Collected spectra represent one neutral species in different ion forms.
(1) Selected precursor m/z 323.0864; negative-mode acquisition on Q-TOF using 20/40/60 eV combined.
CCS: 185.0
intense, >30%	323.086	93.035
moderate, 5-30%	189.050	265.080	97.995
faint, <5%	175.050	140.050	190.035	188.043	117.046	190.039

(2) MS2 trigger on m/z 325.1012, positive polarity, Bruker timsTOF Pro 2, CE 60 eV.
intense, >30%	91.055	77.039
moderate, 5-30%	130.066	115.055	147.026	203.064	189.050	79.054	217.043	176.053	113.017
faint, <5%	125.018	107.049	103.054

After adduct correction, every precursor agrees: 324.0937 from 323.0864 as [M-H]-; 324.0939 from 325.1012 as [M+H]+.
{"formula": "C18H16N2O2S", "fragments": "from the [M+H]+ precursor, 203.064 C11H11N2S+, 189.050 C10H9N2S+, 91.055 C7H7+, 79.054 C6H7+, 77.039 C6H5+", "smiles": "O=C(COc1ccccc1)Nc1ncc(Cc2ccccc2)s1"}
